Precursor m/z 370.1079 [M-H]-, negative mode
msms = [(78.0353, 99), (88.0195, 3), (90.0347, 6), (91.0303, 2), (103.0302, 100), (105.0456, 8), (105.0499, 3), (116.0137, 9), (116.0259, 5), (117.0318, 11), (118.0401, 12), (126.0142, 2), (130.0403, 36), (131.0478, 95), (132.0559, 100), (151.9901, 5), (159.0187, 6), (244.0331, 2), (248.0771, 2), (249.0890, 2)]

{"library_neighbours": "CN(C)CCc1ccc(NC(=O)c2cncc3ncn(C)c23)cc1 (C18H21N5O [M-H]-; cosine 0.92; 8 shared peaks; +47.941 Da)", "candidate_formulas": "C18H18ClN5O2 (+0.7 ppm), C12H19F6NO5 (-4.2 ppm), C17H23FNO3PS (+8.5 ppm), C16H19F2N3O3S (+9.9 ppm); 104 CHNOPSFCl formulas within 10 ppm", "formula": "C18H18ClN5O2", "groups": "amide; benzene ring; pyridine; imidazole; aryl chloride", "smiles": "CCCNC(=O)c1ccc(NC(=O)c2cncc3ncn(C)c23)cc1Cl", "instrument": "Bruker timsTOF Pro 2", "collision_energy": "60 eV", "ccs": "194.5"}
